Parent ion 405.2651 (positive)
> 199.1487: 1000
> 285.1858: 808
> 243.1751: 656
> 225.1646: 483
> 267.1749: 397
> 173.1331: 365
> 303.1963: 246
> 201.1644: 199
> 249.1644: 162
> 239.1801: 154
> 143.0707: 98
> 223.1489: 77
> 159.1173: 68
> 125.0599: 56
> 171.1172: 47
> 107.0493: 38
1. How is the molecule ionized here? [M+H]+
2. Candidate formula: C24H36O5
3. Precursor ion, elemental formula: C24H37O5+
4. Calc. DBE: 7
5. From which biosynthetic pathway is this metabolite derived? Polyketides / Cyclic polyketides / Monacolins and Monacolin derivatives
6. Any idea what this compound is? lovastatin
7. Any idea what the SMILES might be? CCC(C)C(=O)OC1CC(C)C=C2C=CC(C)C(CCC3CC(O)CC(=O)O3)C21
8. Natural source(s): Aspergillus terreus, Monascus ruber and others
9. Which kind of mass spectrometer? Orbitrap ID-X
10. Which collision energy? NCE 15%
